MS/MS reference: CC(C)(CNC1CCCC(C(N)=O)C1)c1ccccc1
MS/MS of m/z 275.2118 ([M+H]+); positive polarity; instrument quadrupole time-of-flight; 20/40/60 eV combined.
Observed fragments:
| m/z | rel. int. |
|---|---|
| 79.055 | 3 |
| 81.070 | 7 |
| 83.086 | 7 |
| 91.055 | 80 |
| 105.070 | 6 |
| 108.081 | 3 |
| 126.092 | 39 |
| 133.102 | 5 |
| 143.118 | 2 |
| 258.186 | 10 |
| 275.212 | 100 |
CCS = 165.5
